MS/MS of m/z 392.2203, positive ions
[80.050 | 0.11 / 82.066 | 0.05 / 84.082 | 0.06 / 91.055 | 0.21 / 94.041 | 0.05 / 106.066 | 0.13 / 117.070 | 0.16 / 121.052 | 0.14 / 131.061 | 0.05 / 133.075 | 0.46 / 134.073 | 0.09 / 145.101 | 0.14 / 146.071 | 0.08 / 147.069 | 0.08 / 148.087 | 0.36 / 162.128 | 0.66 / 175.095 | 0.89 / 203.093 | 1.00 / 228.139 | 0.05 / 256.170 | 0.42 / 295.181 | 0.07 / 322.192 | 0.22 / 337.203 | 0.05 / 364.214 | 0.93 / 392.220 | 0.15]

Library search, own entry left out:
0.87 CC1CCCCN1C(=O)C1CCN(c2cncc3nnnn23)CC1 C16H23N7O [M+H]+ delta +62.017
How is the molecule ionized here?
[M+H]+
Q: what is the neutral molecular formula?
C21H25N7O
Which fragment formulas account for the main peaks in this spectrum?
256.170 C17H22NO+; 162.128 C11H16N+; 145.101 C11H13+; 133.075 C8H9N2+; 117.070 C9H9+; 106.066 C7H8N+; 91.055 C7H7+; 80.050 C5H6N+
Present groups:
amide, benzene ring, piperidine
Proposed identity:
4-(4-phenylpiperidine-1-carbonyl)-1-{[1,2,3,4]tetrazolo[1,5-a]pyrazin-5-yl}piperidine
Any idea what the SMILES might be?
O=C(C1CCN(c2cncc3nnnn23)CC1)N1CCC(c2ccccc2)CC1
Which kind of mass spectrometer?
Bruker timsTOF Pro 2
CE:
stepped 20/40/60 eV
CCS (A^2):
203.6
